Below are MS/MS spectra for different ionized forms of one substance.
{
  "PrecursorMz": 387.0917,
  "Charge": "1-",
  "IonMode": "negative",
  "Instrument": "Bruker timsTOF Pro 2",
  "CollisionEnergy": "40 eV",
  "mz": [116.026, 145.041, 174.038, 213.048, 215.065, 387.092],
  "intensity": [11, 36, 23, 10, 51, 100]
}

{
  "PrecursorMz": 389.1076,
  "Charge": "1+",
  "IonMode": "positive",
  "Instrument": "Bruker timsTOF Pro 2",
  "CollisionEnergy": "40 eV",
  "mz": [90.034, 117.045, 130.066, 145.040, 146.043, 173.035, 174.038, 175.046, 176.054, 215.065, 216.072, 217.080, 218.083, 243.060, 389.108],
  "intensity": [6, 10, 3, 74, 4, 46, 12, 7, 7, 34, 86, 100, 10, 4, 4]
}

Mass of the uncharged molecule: 388.0990 from 387.0917 as [M-H]-; 388.1003 from 389.1076 as [M+H]+.
Formula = C21H16N4O2S
Fragments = from the [M+H]+ precursor, 217.080 C12H13N2S+, 216.072 C12H12N2S+, 215.065 C12H11N2S+, 173.035 C9H5N2O2+, 145.040 C8H5N2O+
Smiles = Cc1nc(-c2ccc3c(c2)CCN3C(=O)c2n[nH]c(=O)c3ccccc23)cs1
